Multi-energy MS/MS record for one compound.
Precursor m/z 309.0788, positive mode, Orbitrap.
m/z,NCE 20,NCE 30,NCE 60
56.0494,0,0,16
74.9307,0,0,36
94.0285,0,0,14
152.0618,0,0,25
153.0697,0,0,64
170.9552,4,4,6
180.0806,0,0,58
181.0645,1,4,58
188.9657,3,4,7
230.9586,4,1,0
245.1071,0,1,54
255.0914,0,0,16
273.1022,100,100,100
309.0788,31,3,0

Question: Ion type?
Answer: [M+H]+
Question: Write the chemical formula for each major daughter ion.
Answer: 273.1022 C18H13N2O+, 255.0914 C18H11N2+, 245.1071 C17H13N2+, 181.0645 C13H9O+, 180.0806 C13H10N+, 153.0697 C12H9+, 152.0618 C12H8+
Question: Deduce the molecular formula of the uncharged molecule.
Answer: C18H13ClN2O
Question: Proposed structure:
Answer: O=C(Nc1cccnc1Cl)c1ccc(-c2ccccc2)cc1
